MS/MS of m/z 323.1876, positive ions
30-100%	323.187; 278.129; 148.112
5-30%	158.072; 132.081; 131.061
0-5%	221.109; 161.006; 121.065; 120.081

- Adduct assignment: [M+H]+
- Monoisotopic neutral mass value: 322.1794
- Possible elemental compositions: C9H23FN10S (-2.7 ppm), C19H22N4O (+3.0 ppm), C15H30O5S (-3.3 ppm), C14H28FN2O3P (-5.7 ppm), C13H27ClN4O3 (+9.8 ppm); 24 CHNOPSFCl formulas within 10 ppm
- Assigned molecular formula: C19H22N4O
- Assigned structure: CN(C)CC(NC(=O)Cn1ncc2ccccc21)c1ccccc1
- Can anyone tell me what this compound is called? N-[2-(dimethylamino)-1-phenylethyl]-2-(1H-indazol-1-yl)acetamide
- Instrument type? Bruker timsTOF Pro 2
- Energy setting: 20 eV
- Collision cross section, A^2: 179.3
